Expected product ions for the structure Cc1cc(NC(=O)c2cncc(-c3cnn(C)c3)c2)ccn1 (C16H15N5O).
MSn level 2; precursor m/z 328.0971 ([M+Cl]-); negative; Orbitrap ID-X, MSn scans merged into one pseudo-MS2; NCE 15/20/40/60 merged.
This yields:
[41.998,4] = CNO-
[116.038,18] = C7H4N2-
[131.061,19]
[133.041,7] = C7H5N2O-
[158.072,46] = C9H8N3-
[292.120,100] = C16H14N5O-
